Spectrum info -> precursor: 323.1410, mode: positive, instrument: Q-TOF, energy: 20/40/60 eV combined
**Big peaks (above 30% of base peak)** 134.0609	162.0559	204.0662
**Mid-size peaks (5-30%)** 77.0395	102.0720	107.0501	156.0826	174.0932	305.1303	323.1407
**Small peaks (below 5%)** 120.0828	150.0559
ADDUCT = [M+H]+
FORMULA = C16H19FN2O4
FRAGMENTS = 305.1303 C16H18FN2O3+; 156.0826 C8H11FNO+; 134.0609 C5H9FNO2+
RDBE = 8
SMILES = O=C1COc2ccccc2N1CCC(=O)N1CC(F)CC1CO
NAME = 4-{3-[(2S,4S)-4-fluoro-2-(hydroxymethyl)pyrrolidin-1-yl]-3-oxopropyl}-3,4-dihydro-2H-1,4-benzoxazin-3-one
